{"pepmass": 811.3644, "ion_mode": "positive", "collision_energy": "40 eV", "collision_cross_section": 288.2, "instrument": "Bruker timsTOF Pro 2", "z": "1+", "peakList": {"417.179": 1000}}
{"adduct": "[2M+Na]+", "formula": "C23H26N2O4", "rdbe": "12"}
